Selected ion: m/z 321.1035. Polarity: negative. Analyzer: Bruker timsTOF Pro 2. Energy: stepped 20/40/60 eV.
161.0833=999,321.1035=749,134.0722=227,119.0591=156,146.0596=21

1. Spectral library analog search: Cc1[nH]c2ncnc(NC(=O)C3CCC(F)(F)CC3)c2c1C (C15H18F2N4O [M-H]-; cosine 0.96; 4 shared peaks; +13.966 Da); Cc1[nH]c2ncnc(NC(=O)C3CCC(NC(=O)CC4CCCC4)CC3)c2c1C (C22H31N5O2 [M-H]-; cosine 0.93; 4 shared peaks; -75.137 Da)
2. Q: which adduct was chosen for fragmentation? [M-H]-
3. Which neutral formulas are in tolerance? C12H12F2N8O (+1.7 ppm), C14H18N4O3S (+2.5 ppm), C10H22F3N2O2PS (+5.0 ppm), C17H20FO3P (-8.2 ppm), C11H19F5N2OS (-9.5 ppm); 61 CHNOPSFCl formulas within 10 ppm
4. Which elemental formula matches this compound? C14H18N4O3S
5. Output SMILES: Cc1[nH]c2ncnc(NC(=O)CC3CCS(=O)(=O)C3)c2c1C
